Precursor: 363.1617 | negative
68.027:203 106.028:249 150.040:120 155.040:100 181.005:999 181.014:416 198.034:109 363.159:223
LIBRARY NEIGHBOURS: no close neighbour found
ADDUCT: [M-H]-
FORMULA: C16H24N6O2S
FRAGMENTS: 198.034 C7H8N3O2S-; 150.040 C8H8NS-; 68.027 C2H2N3-
SMILES: CC(C)C(Sc1nnc(Cn2cncn2)o1)C(=O)NC1CCCCC1
NAME: N-cyclohexyl-3-methyl-2-({5-[(1H-1,2,4-triazol-1-yl)methyl]-1,3,4-oxadiazol-2-yl}sulfanyl)butanamide
INSTRUMENT: Bruker timsTOF Pro 2
COLLISION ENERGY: 40 eV
CCS: 187.3
